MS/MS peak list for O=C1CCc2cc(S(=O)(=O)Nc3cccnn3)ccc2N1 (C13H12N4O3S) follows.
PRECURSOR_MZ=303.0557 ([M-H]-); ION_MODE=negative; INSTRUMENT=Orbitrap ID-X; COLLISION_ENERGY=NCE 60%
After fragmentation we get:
210.023 9.0, 185.072 2.7, 162.056 4.2, 161.072 6.8,
160.064 2.5, 146.061 99.1, 144.045 23.3, 133.040 2.4,
94.041 100.0, 81.022 2.2, 66.034 2.6, 65.027 2.8,
64.019 16.4, 63.962 9.8
